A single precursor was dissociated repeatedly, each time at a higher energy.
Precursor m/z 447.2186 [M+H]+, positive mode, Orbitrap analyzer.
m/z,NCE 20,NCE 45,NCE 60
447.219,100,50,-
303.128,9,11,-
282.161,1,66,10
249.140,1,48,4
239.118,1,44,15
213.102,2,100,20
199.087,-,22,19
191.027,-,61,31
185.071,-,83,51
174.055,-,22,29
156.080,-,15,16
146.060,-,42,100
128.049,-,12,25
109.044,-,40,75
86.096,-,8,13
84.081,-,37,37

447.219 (C26H28FN4O2+) dominates at low energy and 146.060 (C9H8NO+) at high energy.
{"fragments": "282.161 C17H20N3O+, 249.140 C14H18FN2O+, 239.118 C15H15N2O+, 213.102 C13H13N2O+, 199.087 C12H11N2O+, 185.071 C11H9N2O+, 156.080 C11H10N+, 146.060 C9H8NO+", "formula": "C26H27FN4O2", "smiles": "c12ccccc1c(C(=O)N1CCCN(C3CCN(Cc4ccc(F)cc4)C3=O)CC1)ncc2", "name": "1-[(4-FLUOROPHENYL)METHYL]-3-[4-(ISOQUINOLINE-1-CARBONYL)-1,4-DIAZEPAN-1-YL]PYRROLIDIN-2-ONE"}
